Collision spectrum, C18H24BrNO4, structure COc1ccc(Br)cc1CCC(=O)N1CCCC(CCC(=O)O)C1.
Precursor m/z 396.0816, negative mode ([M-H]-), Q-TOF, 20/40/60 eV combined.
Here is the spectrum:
[78.919,0.27] [Br-],
[138.093,0.02] [C8H12NO-],
[145.030,0.05],
[156.103,0.18] [C8H14NO2-],
[170.945,0.04] [C6H4BrO-],
[180.103,0.06] [C10H14NO2-],
[196.960,0.05] [C8H6BrO-],
[224.956,0.46] [C9H6BrO2-],
[284.128,0.03] [C17H18NO3-],
[364.055,0.59] [C17H19BrNO3-],
[396.080,1.00] [C18H23BrNO4-]
CCS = 190.8
